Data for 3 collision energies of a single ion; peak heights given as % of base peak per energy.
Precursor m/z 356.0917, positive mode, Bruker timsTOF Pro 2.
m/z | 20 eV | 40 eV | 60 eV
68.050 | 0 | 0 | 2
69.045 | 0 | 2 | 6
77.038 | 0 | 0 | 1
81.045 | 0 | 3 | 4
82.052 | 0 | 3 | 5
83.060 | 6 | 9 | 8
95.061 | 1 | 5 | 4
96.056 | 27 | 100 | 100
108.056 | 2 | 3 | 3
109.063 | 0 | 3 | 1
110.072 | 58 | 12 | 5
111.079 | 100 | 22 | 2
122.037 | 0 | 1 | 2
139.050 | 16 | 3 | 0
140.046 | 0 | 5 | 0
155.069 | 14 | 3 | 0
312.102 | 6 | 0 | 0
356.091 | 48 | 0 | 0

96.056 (C4H6N3+) becomes the base peak at high energy, while 111.079 (C7H11O+) holds that role at low energy.
- What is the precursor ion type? [M+H]+
- Major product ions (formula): 139.050 C6H7N2O2+; 111.079 C7H11O+; 110.072 C5H8N3+; 96.056 C4H6N3+
- What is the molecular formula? C14H17N3O6S
- Proposed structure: COc1cc(OC)cc(S(=O)(=O)NC(C(=O)O)c2ccnn2C)c1
